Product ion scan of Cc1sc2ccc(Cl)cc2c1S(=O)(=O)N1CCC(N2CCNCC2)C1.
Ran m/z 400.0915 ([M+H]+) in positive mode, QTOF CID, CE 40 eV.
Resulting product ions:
m/z 85.0768 / 51 = C4H9N2+ | 87.0919 / 296 = C4H11N2+ | 96.0811 / 46 = C6H10N+ | 111.0917 / 68 = C6H11N2+ | 113.1073 / 115 = C6H13N2+ | 125.1081 / 344 = C7H13N2+ | 126.1032 / 88 = C6H12N3+ | 127.1120 / 64 | 175.0541 / 51 | 180.9878 / 483 = C9H6ClS+ | 196.9827 / 829 | 244.9498 / 1000 = C9H6ClO2S2+ | 314.0077 / 58 = C13H13ClNO2S2+ | 357.0497 / 67 = C15H18ClN2O2S2+ | 372.0603 / 76 = C15H19ClN3O2S2+ | 400.0917 / 782 = C17H23ClN3O2S2+.
